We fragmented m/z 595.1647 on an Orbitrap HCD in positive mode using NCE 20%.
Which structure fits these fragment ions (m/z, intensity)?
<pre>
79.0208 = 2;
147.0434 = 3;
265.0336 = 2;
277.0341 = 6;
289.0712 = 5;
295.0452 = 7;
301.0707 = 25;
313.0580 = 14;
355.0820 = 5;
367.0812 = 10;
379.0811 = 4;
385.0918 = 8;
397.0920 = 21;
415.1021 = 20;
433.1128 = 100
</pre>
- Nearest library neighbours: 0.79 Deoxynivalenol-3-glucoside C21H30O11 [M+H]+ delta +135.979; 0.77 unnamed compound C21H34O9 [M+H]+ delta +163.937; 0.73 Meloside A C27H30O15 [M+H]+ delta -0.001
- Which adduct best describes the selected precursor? [M+H-H2O]+
- Based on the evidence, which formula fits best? C27H32O16
- Assign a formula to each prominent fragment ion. 433.1128 C21H21O10+, 415.1021 C21H19O9+, 397.0920 C21H17O8+, 367.0812 C20H15O7+, 301.0707 C16H13O6+
- Ring/double-bond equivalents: 12
- Class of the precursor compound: Carbohydrates and carbohydrate conjugates
- Origin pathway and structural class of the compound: Shikimates and Phenylpropanoids; Flavonoids; Chalcones
- Exam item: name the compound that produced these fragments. Hydroxysafflor Yellow A
- Connectivity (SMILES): O=C1C(=C(O)C=Cc2ccc(O)cc2)C(O)=C(C2OC(CO)C(O)C(O)C2O)C(=O)C1(O)C1OC(CO)C(O)C(O)C1O
- Associated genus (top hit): Carthamus
